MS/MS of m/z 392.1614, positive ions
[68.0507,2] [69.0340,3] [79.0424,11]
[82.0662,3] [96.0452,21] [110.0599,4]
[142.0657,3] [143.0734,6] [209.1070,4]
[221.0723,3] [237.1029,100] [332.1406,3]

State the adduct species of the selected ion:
[M+H]+
Neutral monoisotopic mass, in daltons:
391.1532
So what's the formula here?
C22H21N3O4
Top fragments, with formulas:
237.1029 C15H13N2O+; 96.0452 C5H6NO+; 79.0424 C5H5N+
Functional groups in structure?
carboxylic acid, benzene ring, pyridine, pyrimidine
Inferred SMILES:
Cc1cc(C=Cc2nc(C)c(CCC(=O)O)c(=O)[nH]2)ccc1Oc1cccnc1
Which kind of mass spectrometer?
Bruker timsTOF Pro 2
CE:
60 eV
CCS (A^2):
210.0
